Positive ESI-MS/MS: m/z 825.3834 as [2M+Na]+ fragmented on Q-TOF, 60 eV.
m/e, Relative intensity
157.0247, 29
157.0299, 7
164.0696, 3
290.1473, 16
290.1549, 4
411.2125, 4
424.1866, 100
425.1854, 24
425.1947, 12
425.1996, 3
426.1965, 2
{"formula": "C21H27N3O5", "fragments": "290.1473 C13H21N3NaO3+; 157.0299 C10H5O2+", "smiles": "c1(C(=O)N2CCC(OC)(c3nc(C4CCOCC4)no3)CC2)cc(C)ccc1O"}
